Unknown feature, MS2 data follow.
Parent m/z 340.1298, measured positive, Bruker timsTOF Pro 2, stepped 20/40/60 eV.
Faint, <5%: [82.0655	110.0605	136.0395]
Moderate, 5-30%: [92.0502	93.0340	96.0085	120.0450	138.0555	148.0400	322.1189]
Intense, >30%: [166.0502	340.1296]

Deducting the [M+H]+ adduct from the precursor gives 340.1298 - 1.0073 = 339.1225 Da.
Formula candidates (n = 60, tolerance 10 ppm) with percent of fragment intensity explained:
C11H17N9O2S -0.2 ppm, 100%
C15H18FN3O5 -1.5 ppm, 100%
C18H17N3O4 +1.8 ppm, 100%
C13H18ClN7O2 +4.3 ppm, 100%
Tied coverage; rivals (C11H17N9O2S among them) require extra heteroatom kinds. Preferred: C18H17N3O4, +1.8 ppm, RDBE 12.
Top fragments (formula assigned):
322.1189 C18H16N3O3+, loss of water (H2O)
166.0502 C8H8NO3+, loss of C10H10N2O
148.0400 C8H6NO2+, loss of C10H12N2O2
138.0555 C7H8NO2+, loss of C11H10N2O2
120.0450 C7H6NO+, loss of C11H12N2O3
110.0605 C6H8NO+, loss of C12H10N2O3
96.0085 C4H2NO2+, loss of C14H16N2O2
93.0340 C6H5O+, loss of C12H13N3O3
92.0502 C6H6N+, loss of C12H12N2O4
Answer: C18H17N3O4, N#Cc1ccc(OC2CN(C(=O)c3ncoc3C3CCCO3)C2)cc1
